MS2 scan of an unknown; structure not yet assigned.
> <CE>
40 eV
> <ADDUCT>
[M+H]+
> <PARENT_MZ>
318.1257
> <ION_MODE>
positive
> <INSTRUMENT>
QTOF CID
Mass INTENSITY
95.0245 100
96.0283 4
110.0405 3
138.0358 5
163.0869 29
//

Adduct [M+H]+ -> M = 318.1257 - 1.0073 = 317.1184 Da
51 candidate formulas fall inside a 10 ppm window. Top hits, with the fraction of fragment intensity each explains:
C9H16FN9OS +0.5 ppm, 100%
C13H17F2N3O4 -0.9 ppm, 100%
C16H16FN3O3 +2.7 ppm, 97%
C16H16FN3O3 and C13H17F2N3O4 explain the fragments about equally well. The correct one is C16H16FN3O3 (+2.7 ppm, RDBE 10).
MS2 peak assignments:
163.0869 C9H11N2O+, loss of C7H6FNO2
138.0358 C7H5FNO+, loss of C9H12N2O2
95.0245 C4H3N2O+, loss of C12H14FNO2
Substructures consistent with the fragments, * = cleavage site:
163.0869 *C(=O)c1ccn(C2CCCC2)n1
95.0245 *C(=O)c1ccn(*)n1
We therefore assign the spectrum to O=C(Nc1cc(C(=O)O)ccc1F)c1ccn(C2CCCC2)n1, a compound of formula C16H16FN3O3.
